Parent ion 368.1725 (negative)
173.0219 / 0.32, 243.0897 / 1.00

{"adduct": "[M-H]-", "candidate_formulas": "C17H25F2N5S (-0.3 ppm), C19H31NO2S2 (+0.4 ppm), C19H23N5O3 (-0.8 ppm), C16H32FNO3S2 (-2.7 ppm); 52 CHNOPSFCl formulas within 10 ppm", "formula": "C19H23N5O3", "smiles": "CC1CCCC1NC(=O)N1CCN(c2oc(-c3ccco3)nc2C#N)CC1", "instrument": "Bruker timsTOF Pro 2", "collision_energy": "20 eV", "ccs": "198.5"}
